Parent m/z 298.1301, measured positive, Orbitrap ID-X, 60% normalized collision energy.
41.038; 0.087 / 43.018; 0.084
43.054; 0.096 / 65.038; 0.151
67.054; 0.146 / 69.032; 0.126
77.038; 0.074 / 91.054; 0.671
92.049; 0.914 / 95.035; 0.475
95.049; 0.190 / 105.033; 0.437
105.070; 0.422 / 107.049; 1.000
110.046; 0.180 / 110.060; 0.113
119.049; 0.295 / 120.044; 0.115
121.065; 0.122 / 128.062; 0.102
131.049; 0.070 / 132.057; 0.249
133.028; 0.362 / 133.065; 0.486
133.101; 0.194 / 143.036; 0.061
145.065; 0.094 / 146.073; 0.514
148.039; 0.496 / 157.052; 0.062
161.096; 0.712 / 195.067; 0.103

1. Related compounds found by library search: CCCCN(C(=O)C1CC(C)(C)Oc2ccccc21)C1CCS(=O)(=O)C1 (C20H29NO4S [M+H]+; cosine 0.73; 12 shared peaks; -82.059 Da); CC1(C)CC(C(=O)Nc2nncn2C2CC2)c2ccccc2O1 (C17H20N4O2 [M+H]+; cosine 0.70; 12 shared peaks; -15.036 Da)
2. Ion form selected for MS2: [M+H]+
3. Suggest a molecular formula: C15H15N5O2
4. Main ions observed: 161.096 C11H13O+, 146.073 C10H10O+, 133.065 C9H9O+, 107.049 C7H7O+, 91.054 C7H7+
5. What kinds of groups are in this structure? benzene ring
6. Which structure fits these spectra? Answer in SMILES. CC1(C)CC(c2nc(-c3ncn[nH]3)no2)c2ccccc2O1
